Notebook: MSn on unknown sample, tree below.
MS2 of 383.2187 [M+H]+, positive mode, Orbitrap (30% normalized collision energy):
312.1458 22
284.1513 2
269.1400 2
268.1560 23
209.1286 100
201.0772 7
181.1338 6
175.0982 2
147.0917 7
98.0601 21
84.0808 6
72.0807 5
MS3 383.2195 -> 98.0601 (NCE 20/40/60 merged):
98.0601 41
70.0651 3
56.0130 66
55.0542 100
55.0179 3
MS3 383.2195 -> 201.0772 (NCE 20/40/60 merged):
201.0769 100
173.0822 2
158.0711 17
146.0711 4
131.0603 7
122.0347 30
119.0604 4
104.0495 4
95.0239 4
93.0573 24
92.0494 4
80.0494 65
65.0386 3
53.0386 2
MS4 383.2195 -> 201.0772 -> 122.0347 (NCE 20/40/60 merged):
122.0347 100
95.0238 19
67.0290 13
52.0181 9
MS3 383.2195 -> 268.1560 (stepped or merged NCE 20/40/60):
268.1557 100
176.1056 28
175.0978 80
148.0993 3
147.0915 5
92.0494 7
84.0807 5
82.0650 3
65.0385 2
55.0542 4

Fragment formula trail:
C20H27N6O2+ -(C15H19N5O)-> C5H8NO+
C20H27N6O2+ -(C10H18N2O)-> C10H9N4O+ -(C5H5N)-> C5H4N3O+
C20H27N6O2+ -(C5H9NO2)-> C15H18N5+
formula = C20H26N6O2
smiles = O=C(Nc1cnn(Cc2ccncc2)c1)C1CCCN(C(=O)N2CCCC2)C1
